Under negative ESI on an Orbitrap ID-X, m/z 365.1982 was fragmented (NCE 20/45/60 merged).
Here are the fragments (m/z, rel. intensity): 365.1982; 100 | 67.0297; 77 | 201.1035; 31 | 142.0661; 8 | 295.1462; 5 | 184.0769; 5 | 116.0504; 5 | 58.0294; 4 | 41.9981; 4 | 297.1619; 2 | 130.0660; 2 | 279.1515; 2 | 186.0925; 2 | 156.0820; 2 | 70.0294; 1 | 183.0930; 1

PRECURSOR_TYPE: [M-H]-. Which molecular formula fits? C21H26N4O2. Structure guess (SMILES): O=C(CCCc1c[nH]c2ccccc12)NC1CC(Cn2ccnc2)CC1O.
